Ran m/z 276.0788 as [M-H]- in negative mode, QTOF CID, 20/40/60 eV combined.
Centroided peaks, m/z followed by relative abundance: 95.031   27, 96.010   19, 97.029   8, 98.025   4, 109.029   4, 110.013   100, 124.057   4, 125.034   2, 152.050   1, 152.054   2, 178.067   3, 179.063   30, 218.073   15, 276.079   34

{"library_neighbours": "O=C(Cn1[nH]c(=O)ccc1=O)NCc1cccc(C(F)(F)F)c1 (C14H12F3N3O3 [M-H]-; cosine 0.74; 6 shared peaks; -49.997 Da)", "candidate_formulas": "C13H12FN3O3 (-0.7 ppm), C15H16ClNO2 (-3.2 ppm), C8H16ClN7S (-5.7 ppm), C11H17FNO4P (-6.7 ppm), C7H14F3N3O5 (-8.9 ppm); 30 CHNOPSFCl formulas within 10 ppm", "formula": "C13H12FN3O3", "name": "2-(3,6-dioxo-1,2,3,6-tetrahydropyridazin-1-yl)-N-[(3-fluorophenyl)methyl]acetamide", "smiles": "c1(F)cccc(CNC(=O)Cn2[nH]c(=O)ccc2=O)c1"}
